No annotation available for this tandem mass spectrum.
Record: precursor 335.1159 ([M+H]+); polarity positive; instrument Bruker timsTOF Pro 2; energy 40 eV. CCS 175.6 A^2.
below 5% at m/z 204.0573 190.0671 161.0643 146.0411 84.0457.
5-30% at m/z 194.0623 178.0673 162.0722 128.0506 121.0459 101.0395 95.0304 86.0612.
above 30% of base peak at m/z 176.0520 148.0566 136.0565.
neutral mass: 334.1077
precursor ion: C15H16FN4O4+
fragments: 204.0573 C10H7FN3O+, 95.0304 C6H4F+, 86.0612 C4H8NO+
formula: C15H15FN4O4
rdbe: 10
groups: carboxylic acid; amide; benzene ring; morpholine; aryl fluoride
smiles: Cc1c(C(=O)N2CCOCC2C(=O)O)nnn1-c1ccc(F)cc1
name: 4-[1-(4-fluorophenyl)-5-methyl-1H-1,2,3-triazole-4-carbonyl]morpholine-3-carboxylic acid
